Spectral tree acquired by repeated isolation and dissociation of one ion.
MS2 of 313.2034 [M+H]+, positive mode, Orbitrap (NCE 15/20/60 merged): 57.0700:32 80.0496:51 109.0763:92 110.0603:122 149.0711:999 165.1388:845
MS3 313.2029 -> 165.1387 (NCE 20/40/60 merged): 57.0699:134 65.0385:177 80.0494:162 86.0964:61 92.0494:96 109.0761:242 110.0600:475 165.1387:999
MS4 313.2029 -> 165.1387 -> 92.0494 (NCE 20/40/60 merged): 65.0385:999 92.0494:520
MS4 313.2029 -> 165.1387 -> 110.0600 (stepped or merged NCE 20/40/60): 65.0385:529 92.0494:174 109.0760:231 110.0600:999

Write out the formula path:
C18H25N4O+ -(C8H8N2O)-> C10H17N2+ -(C4H11N)-> C6H6N+
Formula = C18H24N4O
Smiles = Cc1cc(NC(=O)N(Cc2ccccn2)CC(C)C)cc(C)n1
